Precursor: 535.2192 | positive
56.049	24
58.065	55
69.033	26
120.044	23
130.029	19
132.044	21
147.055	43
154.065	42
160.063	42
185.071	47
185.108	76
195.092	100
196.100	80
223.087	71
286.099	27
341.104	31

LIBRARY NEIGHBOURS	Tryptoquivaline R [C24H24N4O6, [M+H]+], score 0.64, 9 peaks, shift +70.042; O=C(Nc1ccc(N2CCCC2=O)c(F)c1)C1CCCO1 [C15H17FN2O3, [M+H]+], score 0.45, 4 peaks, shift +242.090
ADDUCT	[M+H]+
CANDIDATE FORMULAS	C28H30N4O7 (+0.9 ppm), C20H40ClFN4O5S2 (+1.2 ppm), C19H40FN4O6PS2 (+1.6 ppm); 210 CHNOPSFCl formulas within 5 ppm
FORMULA	C28H30N4O7
FRAGMENTS	223.087 C14H11N2O+; 185.108 C12H13N2+; 58.065 C3H8N+
CLASS	Organic acids and derivatives > Carboxylic acids and derivatives > Amino acids, peptides, and analogues
SMILES	COC(=O)C(CC1(OC(=O)C(C)C)c2ccccc2N2C(=O)C(C)(C)N(O)C21)n1cnc2ccccc2c1=O
INSTRUMENT	Orbitrap ID-X
COLLISION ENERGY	NCE 60
